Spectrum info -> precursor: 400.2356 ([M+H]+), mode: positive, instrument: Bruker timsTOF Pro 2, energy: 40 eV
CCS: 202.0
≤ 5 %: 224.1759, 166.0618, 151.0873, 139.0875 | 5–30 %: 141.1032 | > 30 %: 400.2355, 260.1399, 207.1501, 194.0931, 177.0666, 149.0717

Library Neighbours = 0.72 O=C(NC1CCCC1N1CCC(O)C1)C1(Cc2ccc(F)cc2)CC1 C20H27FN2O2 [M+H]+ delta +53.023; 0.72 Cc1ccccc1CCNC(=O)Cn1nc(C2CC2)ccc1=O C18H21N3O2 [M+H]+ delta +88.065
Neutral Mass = 399.2270
Candidate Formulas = C21H29N5O3 (+3.2 ppm), C18H31ClFN7 (-7.6 ppm), C23H30FN3O2 (-9.7 ppm); 53 CHNOPSFCl formulas within 10 ppm
Formula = C21H29N5O3
Fragments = 260.1399 C14H18N3O2+, 207.1501 C12H19N2O+, 194.0931 C9H12N3O2+, 177.0666 C9H9N2O2+, 149.0717 C8H9N2O+, 141.1032 C7H13N2O+
Smiles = O=C(NC1CCC(N2CCN3C(=O)CCC3C2)C1)c1cc(O)nc2c1CCCN2
